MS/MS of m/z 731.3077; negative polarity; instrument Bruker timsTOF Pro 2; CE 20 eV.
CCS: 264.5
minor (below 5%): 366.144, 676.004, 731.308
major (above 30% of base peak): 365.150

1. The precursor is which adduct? [2M-H]-
2. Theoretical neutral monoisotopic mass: 366.1580
3. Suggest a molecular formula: C21H22N2O4
4. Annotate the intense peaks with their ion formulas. 365.150 C21H21N2O4-
